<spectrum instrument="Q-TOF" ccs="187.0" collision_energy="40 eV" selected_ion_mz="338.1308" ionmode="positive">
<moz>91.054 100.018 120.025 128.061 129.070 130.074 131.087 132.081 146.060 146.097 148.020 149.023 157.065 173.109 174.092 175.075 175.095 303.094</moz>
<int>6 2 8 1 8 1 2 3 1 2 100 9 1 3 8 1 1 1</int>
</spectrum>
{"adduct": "[M+H]+", "formula": "C19H16FN3O2", "smiles": "N#Cc1ccc(F)c(C(=O)NC2CCC(=O)NC2c2ccccc2)c1", "name": "rac-5-cyano-2-fluoro-N-[(2R,3S)-6-oxo-2-phenylpiperidin-3-yl]benzamide"}
